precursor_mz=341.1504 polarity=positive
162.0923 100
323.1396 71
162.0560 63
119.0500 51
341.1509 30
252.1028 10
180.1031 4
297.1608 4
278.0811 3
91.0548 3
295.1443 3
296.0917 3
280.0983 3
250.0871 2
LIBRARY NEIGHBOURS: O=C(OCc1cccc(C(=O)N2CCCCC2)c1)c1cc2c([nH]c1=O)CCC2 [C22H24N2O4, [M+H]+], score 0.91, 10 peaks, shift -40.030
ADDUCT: [M+H]+
CANDIDATE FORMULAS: C19H20N2O4 (+2.4 ppm), C17H22F2N2OS (+3.0 ppm), C14H18F2N6O2 (-8.3 ppm); 62 CHNOPSFCl formulas within 10 ppm
FORMULA: C19H20N2O4
NAME: [3-(dimethylcarbamoyl)phenyl]methyl 2-oxo-1H,2H,5H,6H,7H-cyclopenta[b]pyridine-3-carboxylate
SMILES: CN(C)C(=O)c1cccc(COC(=O)c2cc3c([nH]c2=O)CCC3)c1
INSTRUMENT: Bruker timsTOF Pro 2
COLLISION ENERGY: 20 eV
